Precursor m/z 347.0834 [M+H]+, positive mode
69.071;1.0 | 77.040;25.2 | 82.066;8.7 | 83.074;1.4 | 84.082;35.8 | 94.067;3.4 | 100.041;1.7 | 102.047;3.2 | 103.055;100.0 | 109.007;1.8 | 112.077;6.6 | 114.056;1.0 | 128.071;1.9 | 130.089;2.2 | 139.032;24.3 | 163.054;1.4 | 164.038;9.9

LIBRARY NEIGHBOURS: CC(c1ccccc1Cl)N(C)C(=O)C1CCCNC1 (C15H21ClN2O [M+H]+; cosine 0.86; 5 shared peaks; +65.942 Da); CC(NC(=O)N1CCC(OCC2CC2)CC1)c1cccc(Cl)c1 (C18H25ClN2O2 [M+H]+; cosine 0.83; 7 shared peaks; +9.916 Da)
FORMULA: C14H19ClN2O4S
FRAGMENTS: 164.038 C5H10NO3S+, 112.077 C6H10NO+, 103.055 C8H7+, 102.047 C8H6+, 84.082 C5H10N+, 82.066 C5H8N+, 77.040 C6H5+
DIAGNOSTIC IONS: 84.082 = tetrahydropyridinium (piperidine type); 77.040 = phenyl
RDBE: 6
SMILES: CC(NS(=O)(=O)N1CCC(C(=O)O)CC1)c1cccc(Cl)c1
INSTRUMENT: Bruker timsTOF Pro 2
COLLISION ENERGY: 60 eV
CCS: 169.3
